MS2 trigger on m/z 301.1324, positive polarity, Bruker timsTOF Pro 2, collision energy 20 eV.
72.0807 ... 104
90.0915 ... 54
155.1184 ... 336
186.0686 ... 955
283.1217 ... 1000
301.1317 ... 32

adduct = [M+H]+
formula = C14H21ClN2O3
precursor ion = C14H22ClN2O3+
smiles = CC(CNC(=O)NCC(C)(C)O)Oc1cccc(Cl)c1
